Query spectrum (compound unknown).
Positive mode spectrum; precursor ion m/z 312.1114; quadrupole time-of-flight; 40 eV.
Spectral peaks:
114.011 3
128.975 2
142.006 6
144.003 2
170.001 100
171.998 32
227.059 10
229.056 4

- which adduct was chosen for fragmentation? [M+H]+
- What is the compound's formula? C14H18ClN3O3
- Which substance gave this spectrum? (3S)-4-(5-chloro-6-methoxypyridine-3-carbonyl)-3-ethyl-1,4-diazepan-2-one
- Propose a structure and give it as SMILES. C(C)C1C(=O)NCCCN1C(=O)c1cnc(OC)c(Cl)c1
